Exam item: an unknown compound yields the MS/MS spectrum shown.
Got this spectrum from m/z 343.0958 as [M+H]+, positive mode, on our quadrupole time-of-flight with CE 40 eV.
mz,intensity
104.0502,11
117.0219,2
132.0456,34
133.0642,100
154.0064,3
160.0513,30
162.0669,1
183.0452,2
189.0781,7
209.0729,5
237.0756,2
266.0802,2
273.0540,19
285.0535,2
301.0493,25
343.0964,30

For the [M+H]+ case the neutral comes to 343.0958 - 1.0073 = 342.0885 Da.
103 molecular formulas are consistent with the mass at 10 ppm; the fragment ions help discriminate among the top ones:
C17H15ClN4O2 +0.5 ppm, 100%
C16H15N4O3P +1.0 ppm, 100%
C15H11FN6O3 +2.5 ppm, 100%
The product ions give C17H15ClN4O2 and C16H15N4O3P the same support; formula: C17H15ClN4O2 (+0.5 ppm, RDBE 12).
Fragment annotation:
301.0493 C14H10ClN4O2+, loss of C3H6
273.0540 C13H10ClN4O+, loss of C4H6O
160.0513 C8H6N3O+, loss of C9H10ClNO
154.0064 C7H5ClNO+, loss of C10H11N3O
133.0642 C9H9O+, loss of C8H7ClN4O
132.0456 C8H6NO+, loss of C9H10ClN3O
104.0502 C7H6N+, loss of C10H10ClN3O2
Rough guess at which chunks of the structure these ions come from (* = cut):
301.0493 *Oc1ccc(Cl)cc1N(*)C(=O)c1ccc2c(c1)nnn2C
160.0513 *C(=O)c1ccc2c(c1)nnn2C
With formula C17H15ClN4O2, the structure that explains the spectrum is CC1CN(C(=O)c2ccc3c(c2)nnn3C)c2cc(Cl)ccc2O1.
